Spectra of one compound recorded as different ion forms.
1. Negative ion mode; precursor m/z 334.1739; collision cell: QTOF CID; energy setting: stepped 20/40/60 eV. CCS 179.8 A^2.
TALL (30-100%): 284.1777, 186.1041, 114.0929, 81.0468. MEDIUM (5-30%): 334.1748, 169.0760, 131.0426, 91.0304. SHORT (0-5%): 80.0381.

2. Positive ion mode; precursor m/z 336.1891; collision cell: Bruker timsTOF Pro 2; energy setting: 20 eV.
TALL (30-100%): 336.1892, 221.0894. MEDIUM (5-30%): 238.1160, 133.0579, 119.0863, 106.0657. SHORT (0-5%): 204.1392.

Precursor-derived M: 335.1812 from 334.1739 as [M-H]-, 335.1818 from 336.1891 as [M+H]+.
{"formula": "C18H23F2N3O", "fragments": "from the [M-H]- precursor, 284.1777 C17H22N3O-, 186.1041 C11H12N3-, 131.0426 C5H5F2N2-, 114.0929 C6H12NO-, 91.0304 C5H3N2-", "name": "N-{2-[1-(difluoromethyl)-1H-imidazol-2-yl]-1-phenylethyl}-3,3-dimethylbutanamide", "smiles": "CC(C)(C)CC(=O)NC(Cc1nccn1C(F)F)c1ccccc1"}
